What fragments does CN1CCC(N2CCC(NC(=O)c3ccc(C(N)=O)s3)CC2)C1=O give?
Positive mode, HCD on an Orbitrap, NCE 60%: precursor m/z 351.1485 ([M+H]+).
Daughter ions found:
- Big peaks, 30-100%: 44.0494 / 58.0650 / 99.0915 / 110.0963 / 127.0865 / 153.9957
- Mid-size peaks, 5-30%: 55.0541 / 110.9898
